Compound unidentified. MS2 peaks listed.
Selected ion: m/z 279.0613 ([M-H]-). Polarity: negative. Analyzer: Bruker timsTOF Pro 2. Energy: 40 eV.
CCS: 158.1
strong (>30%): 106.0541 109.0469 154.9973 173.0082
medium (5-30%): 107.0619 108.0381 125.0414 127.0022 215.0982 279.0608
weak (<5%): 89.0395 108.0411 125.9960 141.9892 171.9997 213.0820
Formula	C13H13FN2O2S
Smiles	Cc1cnccc1NS(=O)(=O)c1ccc(F)cc1C
